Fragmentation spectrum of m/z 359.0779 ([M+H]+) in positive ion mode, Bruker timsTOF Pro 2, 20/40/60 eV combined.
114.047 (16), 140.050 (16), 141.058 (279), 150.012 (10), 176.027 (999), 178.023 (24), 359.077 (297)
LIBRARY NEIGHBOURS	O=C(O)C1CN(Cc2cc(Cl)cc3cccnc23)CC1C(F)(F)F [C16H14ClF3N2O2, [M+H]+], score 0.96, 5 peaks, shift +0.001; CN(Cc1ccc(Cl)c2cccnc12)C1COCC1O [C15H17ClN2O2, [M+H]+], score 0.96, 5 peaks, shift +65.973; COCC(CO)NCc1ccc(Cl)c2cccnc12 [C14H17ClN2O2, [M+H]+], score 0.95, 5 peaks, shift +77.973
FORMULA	C16H14ClF3N2O2
PRECURSOR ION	C16H15ClF3N2O2+
SMILES	O=C(O)C1CN(Cc2ccc(Cl)c3cccnc23)CC1C(F)(F)F
